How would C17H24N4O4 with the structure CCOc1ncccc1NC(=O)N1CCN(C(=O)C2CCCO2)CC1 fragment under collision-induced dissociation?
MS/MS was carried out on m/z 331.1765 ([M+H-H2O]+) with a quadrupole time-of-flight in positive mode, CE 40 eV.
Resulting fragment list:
68.051: 13; 84.057: 99; 91.056: 21; 93.071: 4; 100.077: 100; 121.066: 46; 183.125: 2
Ion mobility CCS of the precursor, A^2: 173.7
